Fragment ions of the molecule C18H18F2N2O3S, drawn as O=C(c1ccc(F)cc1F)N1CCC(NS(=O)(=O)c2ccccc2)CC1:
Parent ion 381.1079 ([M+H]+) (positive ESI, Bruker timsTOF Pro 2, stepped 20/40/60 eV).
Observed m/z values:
  m/z (Th)    rel_int assignment
   113.020         11    C6H3F2+
   141.015        100   C7H3F2O+
   170.042          2  C8H6F2NO+
   224.089         27 C12H12F2NO+
   381.108         18 C18H19F2N2O3S+
CCS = 182.1
